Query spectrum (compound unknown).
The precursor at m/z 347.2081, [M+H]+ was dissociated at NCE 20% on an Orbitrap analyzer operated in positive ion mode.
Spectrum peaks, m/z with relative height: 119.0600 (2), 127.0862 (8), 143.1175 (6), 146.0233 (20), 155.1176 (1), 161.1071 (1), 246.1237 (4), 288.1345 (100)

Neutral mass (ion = [M+H]+): 347.2081 - 1.0073 = 346.2008 Da.
Mass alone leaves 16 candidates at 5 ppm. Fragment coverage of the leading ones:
C18H26N4O3 +1.0 ppm, 100%
C11H26N10OS -1.0 ppm, 86%
C13H27ClN8O +3.4 ppm, 98%
Going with C18H26N4O3 here - most fragments fit it, +1.0 ppm off, RDBE 8.
Going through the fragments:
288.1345 C15H18N3O3+, loss of C3H9N
246.1237 C13H16N3O2+, loss of C5H11NO
146.0233 C8H4NO2+, loss of C10H23N3O
143.1175 C7H15N2O+, loss of C11H12N2O2
127.0862 C6H11N2O+, loss of C12H16N2O2
Fragment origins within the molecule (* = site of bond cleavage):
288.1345 *C(=O)c1ccc(NC(=O)N2CCCN(C(C)=O)CC2)cc1
146.0233 *C(=O)Nc1ccc(C(*)=O)cc1
143.1175 *N1CCCN(C(C)=O)CC1
Spectrum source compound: CC(=O)N1CCCN(C(=O)Nc2ccc(C(=O)NC(C)C)cc2)CC1, C18H26N4O3.
